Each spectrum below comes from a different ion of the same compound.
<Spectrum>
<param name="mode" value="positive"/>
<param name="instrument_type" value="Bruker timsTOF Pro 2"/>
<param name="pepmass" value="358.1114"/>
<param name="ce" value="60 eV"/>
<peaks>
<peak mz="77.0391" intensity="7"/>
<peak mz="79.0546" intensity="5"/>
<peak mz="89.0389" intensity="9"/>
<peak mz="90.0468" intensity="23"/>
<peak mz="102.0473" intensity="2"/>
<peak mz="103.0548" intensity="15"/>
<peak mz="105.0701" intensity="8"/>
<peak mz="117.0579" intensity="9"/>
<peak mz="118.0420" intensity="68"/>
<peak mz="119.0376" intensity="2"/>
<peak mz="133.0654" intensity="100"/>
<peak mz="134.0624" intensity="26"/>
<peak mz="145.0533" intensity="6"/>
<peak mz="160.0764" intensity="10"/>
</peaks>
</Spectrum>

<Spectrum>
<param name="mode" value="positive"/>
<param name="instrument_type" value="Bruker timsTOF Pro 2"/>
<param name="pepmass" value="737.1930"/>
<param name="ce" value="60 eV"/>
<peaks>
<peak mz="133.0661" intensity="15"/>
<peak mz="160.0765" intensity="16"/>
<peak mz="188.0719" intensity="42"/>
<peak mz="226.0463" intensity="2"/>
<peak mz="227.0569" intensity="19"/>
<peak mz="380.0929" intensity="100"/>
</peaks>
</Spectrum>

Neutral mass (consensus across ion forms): 357.1041 from 358.1114 as [M+H]+; 357.1019 from 737.1930 as [2M+Na]+
Deduce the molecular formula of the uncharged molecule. C19H19NO4S. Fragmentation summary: from the [M+H]+ precursor, 160.0764 C10H10NO+; 117.0579 C8H7N+; 103.0548 C8H7+; 90.0468 C7H6+; 89.0389 C7H5+. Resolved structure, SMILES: COc1ccc(-c2nc(CS(=O)(=O)c3ccc(C)cc3C)co2)cc1. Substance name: 4-[(2,4-dimethylbenzenesulfonyl)methyl]-2-(4-methoxyphenyl)-1,3-oxazole.
